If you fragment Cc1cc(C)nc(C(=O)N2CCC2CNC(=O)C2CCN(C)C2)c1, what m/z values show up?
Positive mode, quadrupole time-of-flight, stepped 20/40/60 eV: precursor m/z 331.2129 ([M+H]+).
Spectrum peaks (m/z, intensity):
# | ProductMz | Intensity | ion
1 | 69.0336 | 0.06 | C4H5O+
2 | 70.0651 | 0.02 | C4H8N+
3 | 77.0385 | 0.06 | C6H5+
4 | 79.0542 | 0.07 | 
5 | 82.0652 | 0.08 | C5H8N+
6 | 84.0808 | 0.27 | C5H10N+
7 | 94.0650 | 0.03 | C6H8N+
8 | 106.0654 | 0.54 | C7H8N+
9 | 112.0759 | 0.22 | C6H10NO+
10 | 134.0605 | 0.11 | C8H8NO+
11 | 163.0872 | 0.05 | C9H11N2O+
12 | 181.1342 | 0.08 | C10H17N2O+
13 | 185.1077 | 0.03 | C12H13N2+
14 | 203.1185 | 0.28 | C12H15N2O+
15 | 331.2131 | 1.00 | C18H27N4O2+
